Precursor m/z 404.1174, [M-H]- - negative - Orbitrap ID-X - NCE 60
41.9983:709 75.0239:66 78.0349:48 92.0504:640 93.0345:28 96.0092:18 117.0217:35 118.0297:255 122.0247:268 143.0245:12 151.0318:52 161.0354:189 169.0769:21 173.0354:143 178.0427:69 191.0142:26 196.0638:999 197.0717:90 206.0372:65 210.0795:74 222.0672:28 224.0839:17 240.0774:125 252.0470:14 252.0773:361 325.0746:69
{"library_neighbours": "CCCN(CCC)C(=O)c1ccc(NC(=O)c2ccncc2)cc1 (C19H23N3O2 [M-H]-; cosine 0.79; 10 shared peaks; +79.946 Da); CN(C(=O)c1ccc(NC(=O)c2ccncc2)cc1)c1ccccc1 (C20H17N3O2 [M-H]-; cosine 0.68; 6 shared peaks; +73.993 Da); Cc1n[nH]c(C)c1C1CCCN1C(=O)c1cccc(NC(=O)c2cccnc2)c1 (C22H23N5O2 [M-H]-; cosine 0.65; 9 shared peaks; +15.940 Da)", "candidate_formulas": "C23H20ClN3O2 (+0.7 ppm), C10H19ClF3N9O3 (-1.2 ppm), C15H26F3NO4S2 (-2.1 ppm), C11H24ClN5O9 (-3.9 ppm), C13H20FN7O5S (+4.0 ppm); 76 CHNOPSFCl formulas within 5 ppm", "formula": "C23H20ClN3O2", "fragments": "252.0773 C14H10N3O2-; 92.0504 C6H6N-; 41.9983 CNO-", "rdbe": "15", "smiles": "O=C(NCC1(c2ccc(Cl)cc2)CC1)c1ccc(NC(=O)c2ccncc2)cc1"}
